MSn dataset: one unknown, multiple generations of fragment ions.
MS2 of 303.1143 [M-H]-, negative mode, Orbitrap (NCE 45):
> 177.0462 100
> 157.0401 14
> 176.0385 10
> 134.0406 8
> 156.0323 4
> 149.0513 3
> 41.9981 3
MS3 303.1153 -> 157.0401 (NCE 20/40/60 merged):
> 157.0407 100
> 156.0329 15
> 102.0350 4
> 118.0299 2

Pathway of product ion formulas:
C16H16FN2O3- -(C7H11FO2)-> C9H5N2O-
- Which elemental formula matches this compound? C16H17FN2O3
- Structural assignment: CC1CC(C(=O)Nc2nc(-c3ccccc3F)co2)CCO1
